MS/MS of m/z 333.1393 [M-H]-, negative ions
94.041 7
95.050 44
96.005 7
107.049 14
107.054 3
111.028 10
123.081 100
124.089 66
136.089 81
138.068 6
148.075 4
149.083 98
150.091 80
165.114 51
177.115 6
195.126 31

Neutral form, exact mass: 334.1463. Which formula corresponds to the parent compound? C16H22N4O2S. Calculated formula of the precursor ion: C16H21N4O2S-. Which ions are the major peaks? 149.083 C7H9N4-; 136.089 C7H10N3-; 124.089 C6H10N3-. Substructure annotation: amide, morpholine, thiophene. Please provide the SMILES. C(CC)c1n[nH]c(C2CN(C(=O)CCc3ccsc3)CCO2)n1. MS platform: Bruker timsTOF Pro 2. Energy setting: 60 eV. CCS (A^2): 180.8.
